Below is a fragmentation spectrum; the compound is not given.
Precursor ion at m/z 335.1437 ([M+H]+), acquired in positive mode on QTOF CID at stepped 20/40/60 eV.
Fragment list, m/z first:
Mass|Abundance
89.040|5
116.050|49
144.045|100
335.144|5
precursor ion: C17H23N2O3S+
formula: C17H22N2O3S
groups: amide; benzene ring; indole
smiles: CN(C(=O)c1cccc2cc[nH]c12)C1CCCCC1S(C)(=O)=O
name: N-(2-methanesulfonylcyclohexyl)-N-methyl-1H-indole-7-carboxamide
